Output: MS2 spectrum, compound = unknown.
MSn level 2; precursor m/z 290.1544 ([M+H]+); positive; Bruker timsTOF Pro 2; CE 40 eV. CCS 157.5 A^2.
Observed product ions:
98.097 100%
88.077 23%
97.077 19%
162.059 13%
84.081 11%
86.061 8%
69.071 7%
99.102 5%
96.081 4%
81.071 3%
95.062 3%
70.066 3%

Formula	C12H23N3O3S
Smiles	COCCN(CCC#N)S(=O)(=O)N1CCCC(C)C1
